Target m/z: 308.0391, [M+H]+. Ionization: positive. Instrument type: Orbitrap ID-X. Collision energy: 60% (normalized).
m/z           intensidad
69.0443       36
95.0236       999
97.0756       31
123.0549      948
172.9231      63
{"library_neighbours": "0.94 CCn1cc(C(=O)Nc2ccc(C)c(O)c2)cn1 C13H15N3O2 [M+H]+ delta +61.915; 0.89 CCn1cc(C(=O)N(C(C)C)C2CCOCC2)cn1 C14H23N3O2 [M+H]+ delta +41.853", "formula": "C13H14BrN3O", "rdbe": "8", "smiles": "CCn1cc(C(=O)Nc2ccc(Br)c(C)c2)cn1"}
